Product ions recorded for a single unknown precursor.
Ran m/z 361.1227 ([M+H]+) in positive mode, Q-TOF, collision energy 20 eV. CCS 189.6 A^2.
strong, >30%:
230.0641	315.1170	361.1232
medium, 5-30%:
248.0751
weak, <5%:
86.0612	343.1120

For [M+H]+ the neutral molecule weighs 361.1227 - 1.0073 = 360.1154.
Mass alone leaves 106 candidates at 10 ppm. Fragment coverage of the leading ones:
C13H15F3N6O3 -1.0 ppm, 100%
C11H20N8O2S2 +1.0 ppm, 100%
C16H14F2N6O2 +2.2 ppm, 100%
C12H19F3N2O7 +2.7 ppm, 100%
C18H20N2O4S +2.9 ppm, 100%
Fragments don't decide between C18H20N2O4S and C13H15F3N6O3 here. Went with C18H20N2O4S (+2.9 ppm, RDBE 10).
Fragment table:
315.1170 C17H19N2O2S+, loss of formic acid (or H2O + CO) (CH2O2)
230.0641 C13H12NOS+, loss of C5H9NO3
86.0612 C4H8NO+, loss of C14H13NO3S
Fragment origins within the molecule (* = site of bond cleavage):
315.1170 *C1COCCN1C(=O)c1csc(-c2ccc(C(C)C)cc2)n1
230.0641 *C(=O)c1csc(-c2ccc(C(C)C)cc2)n1
86.0612 *C1COCCN1*
Compound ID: 4-{2-[4-(propan-2-yl)phenyl]-1,3-thiazole-4-carbonyl}morpholine-3-carboxylic acid; molecular formula C18H20N2O4S; SMILES CC(C)c1ccc(-c2nc(C(=O)N3CCOCC3C(=O)O)cs2)cc1
